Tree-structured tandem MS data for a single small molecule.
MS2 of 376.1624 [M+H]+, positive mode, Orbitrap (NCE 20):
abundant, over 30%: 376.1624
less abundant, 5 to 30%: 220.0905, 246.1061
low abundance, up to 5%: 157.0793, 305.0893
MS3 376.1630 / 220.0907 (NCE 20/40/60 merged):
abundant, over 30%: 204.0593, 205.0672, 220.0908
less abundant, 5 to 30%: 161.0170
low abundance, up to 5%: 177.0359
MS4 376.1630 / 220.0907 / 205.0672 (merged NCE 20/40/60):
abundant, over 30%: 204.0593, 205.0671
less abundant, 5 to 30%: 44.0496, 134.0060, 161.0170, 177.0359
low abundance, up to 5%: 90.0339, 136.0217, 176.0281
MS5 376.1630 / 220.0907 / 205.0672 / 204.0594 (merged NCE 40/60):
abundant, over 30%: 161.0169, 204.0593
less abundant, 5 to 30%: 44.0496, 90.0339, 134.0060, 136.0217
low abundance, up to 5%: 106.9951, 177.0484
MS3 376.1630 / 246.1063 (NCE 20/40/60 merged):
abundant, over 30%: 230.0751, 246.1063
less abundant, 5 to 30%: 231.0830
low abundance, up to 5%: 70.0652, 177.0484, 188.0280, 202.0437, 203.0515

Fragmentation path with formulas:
C18H26N5S2+, minus C7H12N2S gives C11H14N3S+, minus CH3 gives C10H11N3S+, minus H gives C10H10N3S+
C18H26N5S2+, minus C5H10N2S gives C13H16N3S+
Formula: C18H25N5S2
Name: MI-3
Smiles: CC(C)c1cc2c(N3CCN(C4=NCC(C)(C)S4)CC3)ncnc2s1
